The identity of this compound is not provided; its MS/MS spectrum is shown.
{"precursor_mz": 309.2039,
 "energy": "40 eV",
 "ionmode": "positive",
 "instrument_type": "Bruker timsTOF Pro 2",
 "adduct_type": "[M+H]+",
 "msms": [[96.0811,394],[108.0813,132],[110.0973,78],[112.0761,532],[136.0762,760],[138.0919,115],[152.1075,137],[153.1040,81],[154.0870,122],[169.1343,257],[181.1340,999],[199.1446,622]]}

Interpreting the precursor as [M+H]+ gives M = 309.2039 - 1.0073, i.e. 308.1966 Da.
Accurate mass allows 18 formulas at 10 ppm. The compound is C14H24N6O2 (+1.8 ppm, 6 rings plus double bonds).
Explaining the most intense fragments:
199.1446 C10H19N2O2+, loss of C4H6N4
181.1340 C10H17N2O+, loss of C4H8N4O
169.1343 C9H17N2O+, loss of C5H8N4O
152.1075 C9H14NO+, loss of C5H11N5O
136.0762 C8H10NO+, loss of C6H15N5O
112.0761 C6H10NO+, loss of C8H15N5O
96.0811 C6H10N+, loss of C8H15N5O2
Fragment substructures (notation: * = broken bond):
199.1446 *CN1CCCC(O)(CC(=O)N(C)C)C1
181.1340 *CN1CCCC(*)(CC(=O)N(C)C)C1
169.1343 *N1CCCC(*)(CC(=O)N(C)C)C1
The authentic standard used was 2-{1-[(1-cyclopropyl-1H-1,2,3,4-tetrazol-5-yl)methyl]-3-hydroxypiperidin-3-yl}-N,N-dimethylacetamide, C14H24N6O2, SMILES CN(C)C(=O)CC1(O)CCCN(Cc2nnnn2C2CC2)C1.
